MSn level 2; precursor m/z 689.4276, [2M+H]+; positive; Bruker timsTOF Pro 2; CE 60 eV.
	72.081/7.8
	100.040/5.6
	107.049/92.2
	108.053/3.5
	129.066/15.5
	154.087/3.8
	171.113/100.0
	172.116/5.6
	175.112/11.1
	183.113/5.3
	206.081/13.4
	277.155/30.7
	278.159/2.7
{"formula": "C20H28N2O3", "precursor_ion": "C40H57N4O6+", "smiles": "CC(C)N1CC(C(=O)NCc2ccccc2OC2CCCC2)CC1=O"}
